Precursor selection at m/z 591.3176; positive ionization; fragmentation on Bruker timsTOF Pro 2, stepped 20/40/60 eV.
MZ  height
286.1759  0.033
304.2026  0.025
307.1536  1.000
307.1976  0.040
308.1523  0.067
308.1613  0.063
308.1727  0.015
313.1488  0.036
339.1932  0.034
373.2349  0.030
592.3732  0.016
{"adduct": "[2M+Na]+", "formula": "C16H20N4O", "fragments": "307.1536 C16H20N4NaO+"}
